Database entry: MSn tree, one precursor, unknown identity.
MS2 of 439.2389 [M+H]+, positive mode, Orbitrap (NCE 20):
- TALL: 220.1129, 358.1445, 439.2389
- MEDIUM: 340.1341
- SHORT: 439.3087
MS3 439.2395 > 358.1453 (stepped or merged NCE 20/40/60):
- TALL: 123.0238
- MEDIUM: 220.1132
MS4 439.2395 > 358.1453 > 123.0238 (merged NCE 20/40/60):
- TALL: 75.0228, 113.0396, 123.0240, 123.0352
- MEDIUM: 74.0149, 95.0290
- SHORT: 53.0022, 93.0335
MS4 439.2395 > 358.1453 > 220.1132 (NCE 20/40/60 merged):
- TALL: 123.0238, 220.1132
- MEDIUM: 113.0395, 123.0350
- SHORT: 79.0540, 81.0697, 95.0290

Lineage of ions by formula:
C26H32FN2O3+ -(C3H12FN)-> C23H20NO3+ -(C13H17NO3)-> C10H3+
C26H32FN2O3+ -(C3H12FN)-> C23H20NO3+ -(C7H6O3)-> C16H14N+
Molecular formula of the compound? C26H31FN2O3
What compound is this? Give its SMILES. C1C(COc2ccc(C(=O)N3CCC(C)CC3)cc2)CCCN1C(=O)c1ccccc1F
State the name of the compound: 1-(2-FLUOROBENZOYL)-3-{[4-(4-METHYLPIPERIDINE-1-CARBONYL)PHENOXY]METHYL}PIPERIDINE
